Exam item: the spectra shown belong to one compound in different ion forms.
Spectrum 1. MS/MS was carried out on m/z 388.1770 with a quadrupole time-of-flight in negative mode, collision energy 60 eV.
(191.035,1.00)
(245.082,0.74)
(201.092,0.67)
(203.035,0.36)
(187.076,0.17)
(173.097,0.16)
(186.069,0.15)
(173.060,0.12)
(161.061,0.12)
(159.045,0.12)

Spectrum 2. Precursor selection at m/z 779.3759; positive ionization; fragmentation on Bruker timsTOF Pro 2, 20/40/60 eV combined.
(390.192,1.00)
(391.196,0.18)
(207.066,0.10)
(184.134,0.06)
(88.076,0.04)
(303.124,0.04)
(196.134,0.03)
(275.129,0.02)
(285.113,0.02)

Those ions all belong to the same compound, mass 389.1843 from 388.1770 as [M-H]-, 389.1843 from 779.3759 as [2M+H]+.
From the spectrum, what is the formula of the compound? C21H27NO6
Which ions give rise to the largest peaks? from the [2M+H]+ precursor, 390.192 C21H28NO6+, 303.124 C17H19O5+, 207.066 C11H11O4+, 184.134 C10H18NO2+, 88.076 C4H10NO+
2D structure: COc1c(C)c2c(c(O)c1CC=C(C)CCC(=O)N1CC(C)(O)C1)C(=O)OC2
